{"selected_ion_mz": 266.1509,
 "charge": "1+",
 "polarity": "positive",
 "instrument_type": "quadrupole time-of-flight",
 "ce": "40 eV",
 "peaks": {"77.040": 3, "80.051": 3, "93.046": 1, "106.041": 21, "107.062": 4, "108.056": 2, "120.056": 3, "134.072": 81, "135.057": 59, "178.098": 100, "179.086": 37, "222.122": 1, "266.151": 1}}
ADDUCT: [M+H]+
NEUTRAL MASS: 265.1426
FRAGMENTS: 178.098 C9H12N3O+; 134.072 C7H8N3+; 106.041 C5H4N3+
FORMULA: C13H19N3O3
SMILES: CC1Cc2c(C(=O)NC3(C)COC3)n[nH]c2C(C)O1
